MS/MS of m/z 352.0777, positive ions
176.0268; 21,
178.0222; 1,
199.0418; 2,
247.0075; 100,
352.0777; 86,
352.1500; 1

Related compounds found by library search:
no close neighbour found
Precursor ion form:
[M+Na]+
Proposed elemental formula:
C18H16FNO2S
m/z 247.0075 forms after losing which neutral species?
C8H9
Which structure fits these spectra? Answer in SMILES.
Cc1cccc(CS(=O)Cc2coc(-c3ccc(F)cc3)n2)c1
MS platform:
Bruker timsTOF Pro 2
CE:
20 eV
CCS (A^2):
178.1
